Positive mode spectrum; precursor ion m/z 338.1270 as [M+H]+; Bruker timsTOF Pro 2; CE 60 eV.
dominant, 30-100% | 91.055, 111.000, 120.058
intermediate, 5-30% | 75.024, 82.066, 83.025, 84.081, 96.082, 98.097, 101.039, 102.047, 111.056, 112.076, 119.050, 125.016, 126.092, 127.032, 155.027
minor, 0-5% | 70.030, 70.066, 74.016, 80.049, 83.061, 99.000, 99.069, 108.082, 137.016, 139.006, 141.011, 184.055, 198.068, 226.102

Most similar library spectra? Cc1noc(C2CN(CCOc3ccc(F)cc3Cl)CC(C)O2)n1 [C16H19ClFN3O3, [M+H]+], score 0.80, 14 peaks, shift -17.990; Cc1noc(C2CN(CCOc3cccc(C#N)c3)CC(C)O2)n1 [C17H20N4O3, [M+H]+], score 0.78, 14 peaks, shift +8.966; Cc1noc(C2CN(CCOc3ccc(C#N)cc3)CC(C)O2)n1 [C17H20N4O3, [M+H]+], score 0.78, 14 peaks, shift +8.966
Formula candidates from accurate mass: C16H20ClN3O3 (+1.2 ppm), C13H21ClFN3O4 (-2.2 ppm), C16H23Cl2F2N (+6.4 ppm), C14H19ClF3N3O (+8.5 ppm); 59 CHNOPSFCl formulas within 10 ppm
Write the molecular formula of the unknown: C16H20ClN3O3
Assign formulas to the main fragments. 155.027 C8H8ClO+, 111.000 C6H4Cl+, 91.055 C7H7+, 84.081 C5H10N+, 82.066 C5H8N+
Structural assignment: Cc1noc(C2CN(CCOc3cccc(Cl)c3)CC(C)O2)n1
